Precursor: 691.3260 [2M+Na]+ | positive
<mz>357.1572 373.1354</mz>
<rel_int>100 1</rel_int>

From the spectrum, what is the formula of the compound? C21H22N2O2. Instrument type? Bruker timsTOF Pro 2. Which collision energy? 20 eV. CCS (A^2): 252.8.
